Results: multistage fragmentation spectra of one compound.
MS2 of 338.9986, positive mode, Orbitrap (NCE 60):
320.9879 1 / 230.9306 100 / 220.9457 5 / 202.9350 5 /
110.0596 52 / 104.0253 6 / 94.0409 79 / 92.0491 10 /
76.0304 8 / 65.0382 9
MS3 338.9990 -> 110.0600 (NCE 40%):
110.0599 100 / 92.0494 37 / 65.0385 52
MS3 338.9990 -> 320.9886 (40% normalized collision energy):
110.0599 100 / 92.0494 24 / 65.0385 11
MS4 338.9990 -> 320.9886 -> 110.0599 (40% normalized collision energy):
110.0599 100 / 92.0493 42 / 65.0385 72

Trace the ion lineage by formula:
C13H12IN2O+ -(H2O)-> C13H10IN2+
{"adduct": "[M+H]+", "formula": "C13H11IN2O", "name": "2-iodo-N-(3-methylpyridin-2-yl)benzamide", "smiles": "Cc1cccnc1NC(=O)c1ccccc1I"}
